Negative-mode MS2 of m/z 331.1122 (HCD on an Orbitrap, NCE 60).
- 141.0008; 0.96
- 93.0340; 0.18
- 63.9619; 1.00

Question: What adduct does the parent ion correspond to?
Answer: [M-H]-
Question: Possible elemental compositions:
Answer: C17H20N2O3S (0.0 ppm), C17H18ClFN4 (-2.8 ppm), C14H18F2N2O5 (+3.3 ppm); 38 CHNOPSFCl formulas within 5 ppm
Question: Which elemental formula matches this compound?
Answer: C17H20N2O3S
Question: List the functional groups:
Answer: sulfonamide, benzene ring
Question: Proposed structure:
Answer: CCCCOc1ccc(C=NNS(=O)(=O)c2ccccc2)cc1
